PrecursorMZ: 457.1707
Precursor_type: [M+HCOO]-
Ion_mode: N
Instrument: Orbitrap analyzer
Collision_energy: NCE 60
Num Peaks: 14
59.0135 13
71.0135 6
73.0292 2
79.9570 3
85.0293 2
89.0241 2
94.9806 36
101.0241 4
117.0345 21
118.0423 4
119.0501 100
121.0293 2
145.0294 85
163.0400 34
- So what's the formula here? C20H28O9
- Class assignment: Fatty acyl glycosides
- Structural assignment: CC(CC(C)OC1OC(CO)C(O)C(O)C1O)OC(=O)C=Cc1ccc(O)cc1
